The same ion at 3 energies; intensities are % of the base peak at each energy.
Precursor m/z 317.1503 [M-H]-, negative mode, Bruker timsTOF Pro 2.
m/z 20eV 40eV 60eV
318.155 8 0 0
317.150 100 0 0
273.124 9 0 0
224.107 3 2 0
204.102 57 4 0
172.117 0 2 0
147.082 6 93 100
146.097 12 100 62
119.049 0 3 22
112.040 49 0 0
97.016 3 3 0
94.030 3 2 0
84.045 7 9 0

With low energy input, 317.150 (C17H21N2O4-) is the prominent product ion; with high energy input, 147.082 (C10H11O-) is.
MS2 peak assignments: 204.102 C12H14NO2-; 147.082 C10H11O-; 146.097 C10H12N-; 119.049 C8H7O-; 112.040 C5H6NO2-. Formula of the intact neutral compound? C17H22N2O4. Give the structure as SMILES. NC(=O)C1(NC(=O)COc2ccc3c(c2)CCCC3)CC(O)C1. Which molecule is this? (1s,3s)-3-hydroxy-1-[2-(5,6,7,8-tetrahydronaphthalen-2-yloxy)acetamido]cyclobutane-1-carboxamide.
